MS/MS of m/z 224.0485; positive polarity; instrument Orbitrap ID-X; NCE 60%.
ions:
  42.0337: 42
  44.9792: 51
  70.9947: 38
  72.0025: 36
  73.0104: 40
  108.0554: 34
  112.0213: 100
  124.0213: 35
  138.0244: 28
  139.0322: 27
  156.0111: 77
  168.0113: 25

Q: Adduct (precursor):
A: [M+H]+
Q: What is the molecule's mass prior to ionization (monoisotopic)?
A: 223.0415
Q: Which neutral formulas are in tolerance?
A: C9H9N3O2S (-1.5 ppm), C7H3F2N7 (-2.6 ppm), C9H6F5N (-3.7 ppm); 6 CHNOPSFCl formulas within 5 ppm
Q: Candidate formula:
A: C9H9N3O2S
Q: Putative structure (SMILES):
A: Cc1nc(-c2cnn(C)c2)sc1C(=O)O
